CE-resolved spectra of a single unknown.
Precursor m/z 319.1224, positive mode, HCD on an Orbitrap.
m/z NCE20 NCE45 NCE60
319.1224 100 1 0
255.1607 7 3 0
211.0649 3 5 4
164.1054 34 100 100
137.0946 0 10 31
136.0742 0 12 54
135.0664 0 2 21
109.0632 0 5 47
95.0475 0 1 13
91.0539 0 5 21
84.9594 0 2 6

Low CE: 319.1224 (C15H19N4O2S+) most intense. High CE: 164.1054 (C8H12N4+) most intense.
- Give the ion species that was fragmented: [M+H]+
- Interpreted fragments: 164.1054 C8H12N4+, 137.0946 C7H11N3+, 136.0742 C6H8N4+, 135.0664 C6H7N4+, 109.0632 C5H7N3+, 95.0475 C4H5N3+, 91.0539 C7H7+
- Predicted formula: C15H18N4O2S
- Deduced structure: c1nc(N2CCCC2)ncc1NS(=O)(=O)Cc1ccccc1
